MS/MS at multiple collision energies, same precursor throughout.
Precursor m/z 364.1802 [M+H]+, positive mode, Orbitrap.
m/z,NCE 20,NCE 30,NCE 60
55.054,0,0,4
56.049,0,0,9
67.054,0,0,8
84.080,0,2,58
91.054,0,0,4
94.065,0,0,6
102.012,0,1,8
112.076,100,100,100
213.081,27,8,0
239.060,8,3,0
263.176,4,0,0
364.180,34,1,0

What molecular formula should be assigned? C17H25N5O2S. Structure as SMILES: O=C(Nc1nncs1)C1CCN(C(=O)NCC2CC3CCC2C3)CC1. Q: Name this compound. N1-({bicyclo[2.2.1]heptan-2-yl}methyl)-N4-(1,3,4-thiadiazol-2-yl)piperidine-1,4-dicarboxamide.
